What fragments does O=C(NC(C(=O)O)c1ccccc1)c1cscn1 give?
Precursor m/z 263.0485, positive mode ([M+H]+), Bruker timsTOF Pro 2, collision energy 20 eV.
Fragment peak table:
[79.054,3.7] C6H7+
[107.049,9.9] C7H7O+
[111.985,36.6] C4H2NOS+
[129.011,13.9] C4H5N2OS+
[135.044,26.5] C8H7O2+
[217.044,100.0] C11H9N2OS+
Ion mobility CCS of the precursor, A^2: 152.5
